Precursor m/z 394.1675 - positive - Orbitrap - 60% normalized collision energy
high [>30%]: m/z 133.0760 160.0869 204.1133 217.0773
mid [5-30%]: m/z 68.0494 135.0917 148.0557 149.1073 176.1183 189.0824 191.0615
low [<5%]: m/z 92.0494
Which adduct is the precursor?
[M+H]+
Determine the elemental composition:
C21H20FN5O2
Structure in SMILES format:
Cc1cc(C(=O)NCCn2nc(-c3ccc(F)cc3)ccc2=O)nc(C2CC2)n1
